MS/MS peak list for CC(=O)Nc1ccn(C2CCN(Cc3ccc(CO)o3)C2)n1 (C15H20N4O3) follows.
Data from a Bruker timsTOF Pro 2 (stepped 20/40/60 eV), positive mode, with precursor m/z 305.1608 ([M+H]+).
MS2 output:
strong (>30%): 83.0492 [C5H7O+] 111.0445 [C6H7O2+] 162.0916 [C10H12NO+] 195.1245 [C9H15N4O+]
medium (5-30%): 287.1503 [C15H19N4O2+] 305.1602 [C15H21N4O3+]
weak (<5%): 70.0650 [C4H8N+] 82.0414 [C3H4N3+] 126.0665 [C5H8N3O+]
Ion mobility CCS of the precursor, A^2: 168.5
